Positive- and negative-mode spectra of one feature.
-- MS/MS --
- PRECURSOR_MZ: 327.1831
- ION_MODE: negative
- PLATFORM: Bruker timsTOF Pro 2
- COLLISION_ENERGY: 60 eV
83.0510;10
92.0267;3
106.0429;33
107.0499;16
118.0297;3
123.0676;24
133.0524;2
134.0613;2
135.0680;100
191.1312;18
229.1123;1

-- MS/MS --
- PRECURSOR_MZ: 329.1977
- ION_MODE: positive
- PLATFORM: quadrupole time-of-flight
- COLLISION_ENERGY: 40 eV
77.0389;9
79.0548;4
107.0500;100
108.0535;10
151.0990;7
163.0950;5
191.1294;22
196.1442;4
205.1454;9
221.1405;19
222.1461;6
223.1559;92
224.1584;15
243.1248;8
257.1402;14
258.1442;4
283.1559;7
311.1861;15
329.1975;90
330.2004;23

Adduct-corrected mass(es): 328.1904 from 327.1831 as [M-H]-; 328.1904 from 329.1977 as [M+H]+.
Formula: C18H24N4O2
Fragments: from the [M+H]+ precursor, 311.1861 C18H23N4O+; 223.1559 C11H19N4O+; 221.1405 C11H17N4O+; 191.1294 C10H15N4+; 107.0500 C7H7O+
Smiles: c1(N2CCCC(CO)C2)cc(N(C)Cc2cccc(O)c2)ncn1
